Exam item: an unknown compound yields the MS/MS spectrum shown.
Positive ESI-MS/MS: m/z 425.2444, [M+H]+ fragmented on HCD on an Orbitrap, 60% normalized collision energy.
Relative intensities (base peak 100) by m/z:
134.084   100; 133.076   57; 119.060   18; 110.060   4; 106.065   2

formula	C26H28N6
groups	tertiary amine; pyridine
smiles	c1ccc(CN(CCN(Cc2ccccn2)Cc2ccccn2)Cc2ccccn2)nc1
name	TPEN
